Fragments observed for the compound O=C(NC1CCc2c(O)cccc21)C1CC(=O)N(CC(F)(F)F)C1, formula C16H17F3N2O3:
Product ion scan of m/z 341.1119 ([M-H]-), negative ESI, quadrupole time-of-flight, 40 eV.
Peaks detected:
strong (>30%): 98.025 [C4H4NO2-] 131.051
medium (5-30%): 130.043 [C9H6O-] 189.049 [C7H7F2N2O2-]
weak (<5%): 103.056 [C8H7-] 110.025 [C5H4NO2-]
